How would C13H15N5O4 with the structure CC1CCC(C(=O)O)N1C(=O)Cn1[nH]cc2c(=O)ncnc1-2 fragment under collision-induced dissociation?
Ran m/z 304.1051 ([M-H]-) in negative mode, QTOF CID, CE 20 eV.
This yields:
       m/z  intensité
---------------------
   135.031        129
   147.031         78
   174.018        106
   175.026        685
   193.036         53
   260.115        411
   286.094         73
   304.105        999
Ion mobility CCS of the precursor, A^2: 166.2
